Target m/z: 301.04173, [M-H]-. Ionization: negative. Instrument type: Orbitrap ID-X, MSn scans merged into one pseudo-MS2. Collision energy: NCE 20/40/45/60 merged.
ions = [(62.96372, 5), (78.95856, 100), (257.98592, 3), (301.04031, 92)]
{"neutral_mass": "302.0490", "precursor_ion": "C11H14N2O4PS-", "formula": "C11H15N2O4PS", "groups": "furan; thiazole", "smiles": "c1(-c2ccc(P(=O)(O)O)o2)nc(N)sc1CC(C)C"}
